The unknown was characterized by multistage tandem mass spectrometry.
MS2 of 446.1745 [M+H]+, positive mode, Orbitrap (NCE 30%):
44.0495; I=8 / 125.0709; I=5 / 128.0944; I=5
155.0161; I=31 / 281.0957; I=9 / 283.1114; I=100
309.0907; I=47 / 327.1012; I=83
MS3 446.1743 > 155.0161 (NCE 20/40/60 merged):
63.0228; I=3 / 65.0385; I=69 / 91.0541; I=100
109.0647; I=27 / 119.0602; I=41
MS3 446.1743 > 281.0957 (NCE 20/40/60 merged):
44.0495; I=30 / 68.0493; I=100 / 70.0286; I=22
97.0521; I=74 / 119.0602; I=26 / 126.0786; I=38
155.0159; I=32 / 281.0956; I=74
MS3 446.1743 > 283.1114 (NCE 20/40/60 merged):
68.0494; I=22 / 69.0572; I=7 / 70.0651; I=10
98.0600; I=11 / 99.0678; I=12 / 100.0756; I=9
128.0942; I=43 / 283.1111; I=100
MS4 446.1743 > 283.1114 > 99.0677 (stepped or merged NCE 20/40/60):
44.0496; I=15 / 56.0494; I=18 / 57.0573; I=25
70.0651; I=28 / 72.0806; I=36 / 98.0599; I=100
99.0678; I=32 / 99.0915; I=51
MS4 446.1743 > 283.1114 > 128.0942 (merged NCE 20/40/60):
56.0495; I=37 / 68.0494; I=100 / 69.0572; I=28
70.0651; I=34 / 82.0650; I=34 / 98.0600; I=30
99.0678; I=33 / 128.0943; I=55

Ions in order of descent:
C22H28N3O5S+ -(C15H21N3O3)-> C7H7O2S+
C22H28N3O5S+ -(C9H11NO2)-> C13H17N2O3S+
Q: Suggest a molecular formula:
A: C22H27N3O5S
Q: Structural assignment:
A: CCOc1ccccc1NC(=O)N1CC2CN(S(=O)(=O)c3ccc(C)cc3)CC(C1)O2
